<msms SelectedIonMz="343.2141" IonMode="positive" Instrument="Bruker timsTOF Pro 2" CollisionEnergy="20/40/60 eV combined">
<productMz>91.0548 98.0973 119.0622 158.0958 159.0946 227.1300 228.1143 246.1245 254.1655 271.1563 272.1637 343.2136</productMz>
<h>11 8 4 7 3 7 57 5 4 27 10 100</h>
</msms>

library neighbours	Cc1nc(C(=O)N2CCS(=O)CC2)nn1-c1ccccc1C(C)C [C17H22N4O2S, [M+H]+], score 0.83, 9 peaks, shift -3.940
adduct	[M+H]+
candidate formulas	C18H31ClN2O2 (-1.7 ppm), C11H28ClFN8O (+2.8 ppm), C19H26N4O2 (+3.6 ppm); 31 CHNOPSFCl formulas within 10 ppm
formula	C19H26N4O2
fragments	271.1563 C15H19N4O+, 228.1143 C13H14N3O+, 227.1300 C13H15N4+, 98.0973 C6H12N+, 91.0548 C7H7+
diagnostic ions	91.0548 = benzyl/tropylium
smiles	Cc1nc(C(=O)N2CCOC(C)(C)C2)nn1-c1ccccc1C(C)C
